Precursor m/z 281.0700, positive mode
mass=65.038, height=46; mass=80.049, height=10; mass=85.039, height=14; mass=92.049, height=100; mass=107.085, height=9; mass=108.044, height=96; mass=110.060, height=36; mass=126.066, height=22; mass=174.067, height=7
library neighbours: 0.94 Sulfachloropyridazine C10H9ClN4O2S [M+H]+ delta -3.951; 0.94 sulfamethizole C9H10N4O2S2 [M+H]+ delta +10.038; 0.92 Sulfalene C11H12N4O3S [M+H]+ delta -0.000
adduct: [M+H]+
formula: C11H12N4O3S
precursor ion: C11H13N4O3S+
fragments: 126.066 C5H8N3O+, 92.049 C6H6N+
name: sulfamonomethoxine
smiles: COc1cc(NS(=O)(=O)c2ccc(N)cc2)ncn1
instrument: Orbitrap ID-X
collision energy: 60% (normalized)
